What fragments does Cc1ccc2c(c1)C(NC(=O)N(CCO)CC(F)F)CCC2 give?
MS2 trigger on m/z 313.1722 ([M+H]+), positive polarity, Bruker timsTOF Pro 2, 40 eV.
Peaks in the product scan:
- 88.056;4 [C4H7FN+]
- 105.071;9
- 108.063;15 [C4H8F2N+]
- 117.070;4
- 126.073;9 [C4H10F2NO+]
- 130.078;9
- 143.086;3
- 145.102;100
